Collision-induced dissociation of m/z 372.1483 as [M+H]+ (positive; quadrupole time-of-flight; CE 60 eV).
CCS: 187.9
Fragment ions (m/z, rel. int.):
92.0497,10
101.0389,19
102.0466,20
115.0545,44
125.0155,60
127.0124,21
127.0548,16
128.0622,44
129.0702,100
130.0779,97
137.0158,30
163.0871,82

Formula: C20H22ClN3O2
Smiles: O=C(NCC1(c2ccccc2Cl)CC1)c1cc(N2CCOCC2)ccn1
